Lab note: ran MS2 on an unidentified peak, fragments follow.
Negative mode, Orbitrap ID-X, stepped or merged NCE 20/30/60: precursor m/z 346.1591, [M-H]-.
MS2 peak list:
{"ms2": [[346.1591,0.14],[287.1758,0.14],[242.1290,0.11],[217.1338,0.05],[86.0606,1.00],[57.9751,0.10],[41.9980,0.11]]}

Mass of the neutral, [M-H]- basis: 346.1591 + 1.0073 = 347.1664 Da
Formula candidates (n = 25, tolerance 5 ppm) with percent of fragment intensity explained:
C18H25N3O2S -1.1 ppm, 100%
C9H27FN7O2PS -1.4 ppm, 100%
C10H27ClFN7OS -1.9 ppm, 100%
C13H25F4N3OS +2.7 ppm, 97%
C15H26FN3O3S -4.4 ppm, 93%
Parsimony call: C18H25N3O2S (-1.1 ppm, RDBE 8) beats C9H27FN7O2PS, which covers the fragments equally but needs more heteroatom kinds.
Major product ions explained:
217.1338 C13H17N2O-, loss of C5H7NOS
86.0606 C4H8NO-, loss of C14H16N2OS
57.9751 CNS-, loss of C17H24N2O2
41.9980 CNO-, loss of C17H24N2OS; cyanate
Identified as N-[4-(1-azepanylcarbonyl)phenyl]-N'-isobutyrylthiourea (C18H25N3O2S); SMILES: c1(C(=O)N2CCCCCC2)ccc(NC(=S)NC(=O)C(C)C)cc1
